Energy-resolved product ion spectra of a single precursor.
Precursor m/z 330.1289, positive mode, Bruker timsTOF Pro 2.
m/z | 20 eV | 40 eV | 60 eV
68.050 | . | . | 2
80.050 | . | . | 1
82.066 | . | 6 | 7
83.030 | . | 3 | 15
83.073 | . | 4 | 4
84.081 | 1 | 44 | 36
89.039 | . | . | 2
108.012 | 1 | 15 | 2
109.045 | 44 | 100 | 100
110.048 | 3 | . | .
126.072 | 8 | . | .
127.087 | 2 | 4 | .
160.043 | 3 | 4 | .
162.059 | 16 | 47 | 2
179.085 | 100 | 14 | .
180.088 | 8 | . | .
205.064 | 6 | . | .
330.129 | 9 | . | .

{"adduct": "[M+H]+", "fragments": "162.059 C6H12NO2S+; 109.045 C7H6F+; 108.012 C2H6NO2S+; 84.081 C5H10N+", "formula": "C14H20FN3O3S", "smiles": "CS(=O)(=O)N1CCC(CNC(=O)NCc2ccc(F)cc2)C1"}
